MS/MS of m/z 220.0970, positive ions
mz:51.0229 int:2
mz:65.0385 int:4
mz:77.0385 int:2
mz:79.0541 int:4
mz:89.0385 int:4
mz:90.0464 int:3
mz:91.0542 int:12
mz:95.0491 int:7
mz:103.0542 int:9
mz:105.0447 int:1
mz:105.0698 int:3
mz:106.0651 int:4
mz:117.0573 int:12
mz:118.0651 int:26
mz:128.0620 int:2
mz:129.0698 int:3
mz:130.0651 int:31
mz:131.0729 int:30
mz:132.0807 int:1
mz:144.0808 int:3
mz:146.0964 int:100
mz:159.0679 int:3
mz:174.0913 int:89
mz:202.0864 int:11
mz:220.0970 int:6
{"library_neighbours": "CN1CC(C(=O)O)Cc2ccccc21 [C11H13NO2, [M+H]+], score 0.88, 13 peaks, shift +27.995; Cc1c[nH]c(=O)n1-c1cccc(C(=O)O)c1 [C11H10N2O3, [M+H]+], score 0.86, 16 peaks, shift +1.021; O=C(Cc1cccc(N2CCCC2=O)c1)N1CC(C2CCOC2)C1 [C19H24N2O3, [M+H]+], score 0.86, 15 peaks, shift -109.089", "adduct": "[M+H]+", "neutral_mass": "219.0895", "formula": "C12H13NO3", "rdbe": "7", "smiles": "O=C(O)CN1C(=O)CCCc2ccccc21", "instrument": "Orbitrap ID-X, MSn scans merged into one pseudo-MS2", "collision_energy": "merged NCE 20/30/40/60"}
